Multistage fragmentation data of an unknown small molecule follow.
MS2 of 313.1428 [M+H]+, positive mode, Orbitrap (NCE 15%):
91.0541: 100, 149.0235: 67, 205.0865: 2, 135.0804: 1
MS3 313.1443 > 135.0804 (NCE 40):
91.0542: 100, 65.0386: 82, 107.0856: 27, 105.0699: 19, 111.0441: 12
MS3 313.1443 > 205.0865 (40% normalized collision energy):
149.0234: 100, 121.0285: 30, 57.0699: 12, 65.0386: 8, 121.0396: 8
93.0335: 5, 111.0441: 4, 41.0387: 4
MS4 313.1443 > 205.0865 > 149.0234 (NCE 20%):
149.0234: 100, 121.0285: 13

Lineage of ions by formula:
C19H21O4+ -(C10H10O3)-> C9H11O+
C19H21O4+ -(C7H8O)-> C12H13O3+ -(C4H8)-> C8H5O3+
{"formula": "C19H20O4", "smiles": "CCCCOC(=O)c1ccccc1C(=O)OCc1ccccc1", "name": "Benzyl butyl phthalate"}
